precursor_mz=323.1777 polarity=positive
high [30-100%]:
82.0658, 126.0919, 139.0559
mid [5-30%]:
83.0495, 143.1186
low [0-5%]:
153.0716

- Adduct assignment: [M+H]+
- Candidate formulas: C16H28ClFO3 (-2.1 ppm), C17H23FN2O3 (+3.6 ppm), C14H24F6O (-8.4 ppm); 31 CHNOPSFCl formulas within 10 ppm
- What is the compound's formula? C17H23FN2O3
- Which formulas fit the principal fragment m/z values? 143.1186 C7H15N2O+, 139.0559 C8H8FO+, 126.0919 C7H12NO+, 83.0495 C5H7O+, 82.0658 C5H8N+
- Enter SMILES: COc1ccc(CCC(=O)N2CCC(CC(N)=O)CC2)cc1F
- Instrument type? Bruker timsTOF Pro 2
- Which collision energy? 40 eV
